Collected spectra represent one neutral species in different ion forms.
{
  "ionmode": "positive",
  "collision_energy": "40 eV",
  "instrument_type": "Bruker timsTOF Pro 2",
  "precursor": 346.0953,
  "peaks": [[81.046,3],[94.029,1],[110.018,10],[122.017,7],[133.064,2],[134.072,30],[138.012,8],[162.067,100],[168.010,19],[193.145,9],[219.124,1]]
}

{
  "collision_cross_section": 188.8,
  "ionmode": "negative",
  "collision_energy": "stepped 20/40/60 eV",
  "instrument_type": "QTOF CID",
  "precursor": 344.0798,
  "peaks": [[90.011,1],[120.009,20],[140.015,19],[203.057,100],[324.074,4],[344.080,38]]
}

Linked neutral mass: 345.0880 from 346.0953 as [M+H]+; 345.0871 from 344.0798 as [M-H]-
Formula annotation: C15H12FN5O4
What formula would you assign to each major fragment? from the [M-H]- precursor, 324.074 C15H10N5O4-, 203.057 C9H7N4O2-, 140.015 C6H3FNO2-, 120.009 C6H2NO2-
SMILES: O=C(NCCc1nnc(-c2ccco2)[nH]1)c1ccc([N+](=O)[O-])cc1F
